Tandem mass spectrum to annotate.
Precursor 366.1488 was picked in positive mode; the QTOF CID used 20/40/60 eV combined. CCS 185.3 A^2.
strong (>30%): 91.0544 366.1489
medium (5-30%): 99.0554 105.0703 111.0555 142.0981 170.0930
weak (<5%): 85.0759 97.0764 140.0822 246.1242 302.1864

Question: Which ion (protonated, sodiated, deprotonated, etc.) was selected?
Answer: [M+H]+
Question: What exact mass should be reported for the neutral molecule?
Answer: 365.1409
Question: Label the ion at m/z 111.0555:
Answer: C5H7N2O+
Question: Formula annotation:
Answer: C17H23N3O4S
Question: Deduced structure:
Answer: CC(C)(C)c1ccccc1S(=O)(=O)N1CCN2C(=O)C(=O)NCC2C1
Question: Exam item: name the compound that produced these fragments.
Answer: 8-(2-tert-butylbenzenesulfonyl)-octahydro-1H-[1,4]diazino[1,2-a]pyrazine-3,4-dione
